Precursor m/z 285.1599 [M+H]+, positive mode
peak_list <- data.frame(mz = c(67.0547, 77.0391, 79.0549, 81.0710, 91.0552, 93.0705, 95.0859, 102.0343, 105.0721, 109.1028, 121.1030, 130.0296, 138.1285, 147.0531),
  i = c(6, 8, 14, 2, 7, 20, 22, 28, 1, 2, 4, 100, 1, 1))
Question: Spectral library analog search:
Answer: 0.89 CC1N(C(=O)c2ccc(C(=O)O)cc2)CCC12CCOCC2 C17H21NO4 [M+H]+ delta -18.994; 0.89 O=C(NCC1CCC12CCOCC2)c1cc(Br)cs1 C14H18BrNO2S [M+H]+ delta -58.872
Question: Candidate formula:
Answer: C17H20N2O2
Question: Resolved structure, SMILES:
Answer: C12(CCC1)CC(CNC(=O)c1cccc(C#N)c1)CCO2
Question: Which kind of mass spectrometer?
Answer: Bruker timsTOF Pro 2
Question: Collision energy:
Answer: 40 eV
Question: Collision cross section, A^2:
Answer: 171.0
